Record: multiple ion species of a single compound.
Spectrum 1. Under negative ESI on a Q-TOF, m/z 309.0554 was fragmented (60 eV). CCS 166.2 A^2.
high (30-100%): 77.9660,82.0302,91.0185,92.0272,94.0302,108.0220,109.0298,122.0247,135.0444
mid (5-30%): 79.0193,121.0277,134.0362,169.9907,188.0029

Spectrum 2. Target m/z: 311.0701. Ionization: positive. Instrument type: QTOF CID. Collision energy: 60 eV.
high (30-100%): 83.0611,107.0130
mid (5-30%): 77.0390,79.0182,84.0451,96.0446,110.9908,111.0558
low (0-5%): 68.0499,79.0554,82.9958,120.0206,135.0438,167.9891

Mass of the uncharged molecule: 310.0627 from 309.0554 as [M-H]-, 310.0628 from 311.0701 as [M+H]+.
FORMULA: C13H14N2O5S
FRAGMENTS: from the [M+H]+ precursor, 107.0130 C6H3O2+; 96.0446 C5H6NO+; 83.0611 C4H7N2+; 79.0182 C5H3O+; 77.0390 C6H5+
SMILES: Cc1ncoc1CNS(=O)(=O)c1cccc2c1OCCO2
